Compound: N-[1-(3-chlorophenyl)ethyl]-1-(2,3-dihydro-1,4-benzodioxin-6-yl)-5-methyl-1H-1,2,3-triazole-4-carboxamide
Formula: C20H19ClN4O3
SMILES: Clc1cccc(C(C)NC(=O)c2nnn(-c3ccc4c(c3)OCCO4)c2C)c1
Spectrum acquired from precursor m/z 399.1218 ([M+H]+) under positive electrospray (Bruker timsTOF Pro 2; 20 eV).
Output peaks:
[
139.0320:152
188.0714:30
190.0874:86
216.0664:214
244.0727:352
261.0994:1000
262.0963:142
]
CCS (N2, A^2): 203.2
